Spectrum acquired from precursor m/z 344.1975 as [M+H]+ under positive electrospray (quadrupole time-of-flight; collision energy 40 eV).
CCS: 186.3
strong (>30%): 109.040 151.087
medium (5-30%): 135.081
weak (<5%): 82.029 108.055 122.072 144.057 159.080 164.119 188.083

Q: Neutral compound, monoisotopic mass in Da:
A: 343.1896
Q: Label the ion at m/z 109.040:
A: C5H5N2O+
Q: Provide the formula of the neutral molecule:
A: C19H25N3O3
Q: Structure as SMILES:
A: COc1cccc(C2CC(O)CN2C(=O)c2cnn(C(C)C)c2C)c1
